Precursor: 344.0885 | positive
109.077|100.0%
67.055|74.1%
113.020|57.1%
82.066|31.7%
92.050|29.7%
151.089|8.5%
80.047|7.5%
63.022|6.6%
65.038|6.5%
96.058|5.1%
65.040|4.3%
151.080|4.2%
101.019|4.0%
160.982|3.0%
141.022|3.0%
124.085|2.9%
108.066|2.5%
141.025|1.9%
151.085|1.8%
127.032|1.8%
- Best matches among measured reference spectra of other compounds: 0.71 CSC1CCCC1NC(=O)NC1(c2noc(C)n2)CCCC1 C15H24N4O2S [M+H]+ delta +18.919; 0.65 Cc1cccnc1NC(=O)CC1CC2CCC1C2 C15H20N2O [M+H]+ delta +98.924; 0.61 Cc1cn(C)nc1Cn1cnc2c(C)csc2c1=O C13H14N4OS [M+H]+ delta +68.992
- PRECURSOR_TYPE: [M+H]+
- Calculate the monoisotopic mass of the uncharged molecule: 343.0802
- Formulas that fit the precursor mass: C9H19ClFN7S2 (-1.1 ppm), C9H18F4NO6P (+1.3 ppm), C12H20F2NO4PS (-1.9 ppm), C14H15F2N3O3S (+2.9 ppm), C14H15F6NS (-5.0 ppm); 89 CHNOPSFCl formulas within 10 ppm
- MolecularFormula: C14H15F2N3O3S
- Product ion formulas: 113.020 C6H3F2+; 109.077 C6H9N2+; 67.055 C5H7+
- What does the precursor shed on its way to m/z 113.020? C8H13N3O3S
- Suggested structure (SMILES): Cc1nc(C2(NS(=O)(=O)c3cc(F)ccc3F)CCCC2)no1
- Instrument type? Bruker timsTOF Pro 2
- Collision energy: 60 eV
- Collision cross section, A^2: 169.7
